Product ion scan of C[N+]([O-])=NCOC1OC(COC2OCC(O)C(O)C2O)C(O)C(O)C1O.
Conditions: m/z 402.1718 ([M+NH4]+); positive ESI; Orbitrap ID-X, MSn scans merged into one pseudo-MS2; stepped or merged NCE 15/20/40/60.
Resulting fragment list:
57.033 (55), 61.039 (100), 73.028 (67), 73.039 (52), 85.028 (53), 91.050 (93), 115.039 (72), 223.092 (86)
